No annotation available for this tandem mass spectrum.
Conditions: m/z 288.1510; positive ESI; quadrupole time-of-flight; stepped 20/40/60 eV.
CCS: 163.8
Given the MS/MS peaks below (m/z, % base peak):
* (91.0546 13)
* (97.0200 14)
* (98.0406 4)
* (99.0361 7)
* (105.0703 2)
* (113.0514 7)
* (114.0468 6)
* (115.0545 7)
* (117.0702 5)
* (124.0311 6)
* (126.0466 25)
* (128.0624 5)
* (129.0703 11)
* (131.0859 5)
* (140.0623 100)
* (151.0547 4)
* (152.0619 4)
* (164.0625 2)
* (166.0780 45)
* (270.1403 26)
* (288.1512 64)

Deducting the [M+H]+ adduct from the precursor gives 288.1510 - 1.0073 = 287.1437 Da.
Searched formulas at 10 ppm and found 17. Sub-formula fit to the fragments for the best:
C16H18FN3O +1.2 ppm, 100%
C13H19F2N3O2 -2.8 ppm, 92%
C14H23FNO2P -4.6 ppm, 93%
C9H15F2N9 +6.5 ppm, 91%
Since C16H18FN3O explains more fragment intensity than any rival, it was chosen (+1.2 ppm, RDBE 9).
Fragment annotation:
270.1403 C16H17FN3+, loss of water (H2O)
166.0780 C8H9FN3+, loss of C8H10O
140.0623 C6H7FN3+, loss of C10H12O
126.0466 C5H5FN3+, loss of C11H14O
97.0200 C4H2FN2+, loss of C12H17NO
Final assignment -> [(3R,4R)-1-(5-fluoropyrimidin-2-yl)-4-phenylpiperidin-3-yl]methanol, C16H18FN3O, OCC1CN(c2ncc(F)cn2)CCC1c1ccccc1
